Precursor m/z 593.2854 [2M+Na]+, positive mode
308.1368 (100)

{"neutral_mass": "285.1477", "formula": "C16H19N3O2", "precursor_ion": "C32H38N6NaO4+", "fragments": "308.1368 C16H19N3NaO2+", "instrument": "Bruker timsTOF Pro 2", "collision_energy": "20 eV", "ccs": "257.1"}
